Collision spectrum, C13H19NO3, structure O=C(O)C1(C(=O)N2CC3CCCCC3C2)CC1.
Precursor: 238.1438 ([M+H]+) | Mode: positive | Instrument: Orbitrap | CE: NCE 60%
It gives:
<peaks>
(67.0539,100) <C5H7+>
(95.0124,68) <C5H3O2+>
(109.1008,66) <C8H13+>
(97.0281,57) <C5H5O2+>
(69.0332,56) <C4H5O+>
(53.0020,29) <C3HO+>
(41.0384,27) <C3H5+>
(95.0852,24) <C7H11+>
(124.1118,24) <C8H14N+>
(152.1067,22) <C9H14NO+>
(113.0230,21) <C5H5O3+>
(43.0177,17) <C2H3O+>
(81.0696,17) <C6H9+>
(83.0852,14) <C6H11+>
(55.0540,14) <C4H7+>
(45.0333,11) <C2H5O+>
(126.1274,11) <C8H16N+>
(107.0852,10) <C8H11+>
(79.0539,7) <C6H7+>
(85.0281,5) <C4H5O2+>
</peaks>
